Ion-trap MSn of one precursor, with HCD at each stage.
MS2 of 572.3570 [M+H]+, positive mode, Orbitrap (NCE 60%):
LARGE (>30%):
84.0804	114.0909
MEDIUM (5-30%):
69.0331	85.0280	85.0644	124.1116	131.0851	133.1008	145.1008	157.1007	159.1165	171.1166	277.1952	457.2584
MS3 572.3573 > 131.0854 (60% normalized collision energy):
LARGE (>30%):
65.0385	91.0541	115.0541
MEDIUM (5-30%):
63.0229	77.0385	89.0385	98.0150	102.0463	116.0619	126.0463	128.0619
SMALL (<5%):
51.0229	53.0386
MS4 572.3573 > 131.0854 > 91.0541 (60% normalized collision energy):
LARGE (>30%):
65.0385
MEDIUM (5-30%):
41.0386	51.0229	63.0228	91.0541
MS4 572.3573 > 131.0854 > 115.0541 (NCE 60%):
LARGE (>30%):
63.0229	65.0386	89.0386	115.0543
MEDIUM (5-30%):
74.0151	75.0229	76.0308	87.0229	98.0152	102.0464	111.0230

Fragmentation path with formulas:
C33H50NO7+ -(C23H39NO7)-> C10H11+ -(C3H4)-> C7H7+
C33H50NO7+ -(C23H39NO7)-> C10H11+ -(CH4)-> C9H7+
formula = C33H49NO7
class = Benzenoids / Fluorenes
name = Veratrosine
smiles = OC1C(CO)OC(OC2CCC3(C)C(=CCC4c5ccc(C(C)C6NCC(C)CC6O)c(C)c5CC43)C2)C(O)C1O
